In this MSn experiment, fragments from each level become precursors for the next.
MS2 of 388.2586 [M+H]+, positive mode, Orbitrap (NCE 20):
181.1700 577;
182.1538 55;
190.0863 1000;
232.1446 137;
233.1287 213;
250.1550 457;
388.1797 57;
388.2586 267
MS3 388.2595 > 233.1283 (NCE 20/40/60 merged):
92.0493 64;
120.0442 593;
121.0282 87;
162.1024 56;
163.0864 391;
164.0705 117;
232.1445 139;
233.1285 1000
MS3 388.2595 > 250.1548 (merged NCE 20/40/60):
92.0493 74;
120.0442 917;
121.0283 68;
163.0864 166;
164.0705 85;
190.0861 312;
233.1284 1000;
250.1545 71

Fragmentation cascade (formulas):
C22H34N3O3+ -(C9H17NO)-> C13H17N2O2+
C22H34N3O3+ -(C9H14O)-> C13H20N3O2+
FORMULA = C22H33N3O3
SMILES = CC(C)C(=O)Nc1ccc(C(=O)NCCNC(=O)CCC2CCCCC2)cc1
